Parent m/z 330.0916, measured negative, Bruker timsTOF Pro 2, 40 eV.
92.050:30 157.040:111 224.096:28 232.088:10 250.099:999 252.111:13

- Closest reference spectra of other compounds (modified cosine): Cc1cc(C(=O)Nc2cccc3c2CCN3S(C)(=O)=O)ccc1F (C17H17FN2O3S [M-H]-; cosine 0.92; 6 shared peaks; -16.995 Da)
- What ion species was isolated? [M-H]-
- Candidate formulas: C16H17N3O3S (-0.6 ppm), C9H23ClN5O2PS (-3.0 ppm), C14H22NO4PS (-5.6 ppm), C12H19ClN5O2P (+7.2 ppm), C18H15F2NO3 (-9.4 ppm); 66 CHNOPSFCl formulas within 10 ppm
- Anyone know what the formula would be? C16H17N3O3S
- Formula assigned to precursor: C16H16N3O3S-
- Fragment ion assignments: 250.099 C15H12N3O-; 157.040 C9H5N2O-
- Neutral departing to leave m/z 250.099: CH4O2S
- Anyone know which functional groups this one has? amide, aniline nitrogen, sulfonamide, benzene ring, pyridine
- Proposed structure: Cc1ccc(C(=O)Nc2cccc3c2CCN3S(C)(=O)=O)cn1
